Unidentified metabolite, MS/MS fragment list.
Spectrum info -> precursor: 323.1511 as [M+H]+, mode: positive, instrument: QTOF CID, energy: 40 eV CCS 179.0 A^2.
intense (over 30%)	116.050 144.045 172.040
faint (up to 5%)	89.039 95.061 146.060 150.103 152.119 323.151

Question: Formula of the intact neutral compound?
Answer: C18H18N4O2
Question: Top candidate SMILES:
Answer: O=C(c1cc(O)nc2ccccc12)N1CCC(c2ccn[nH]2)CC1
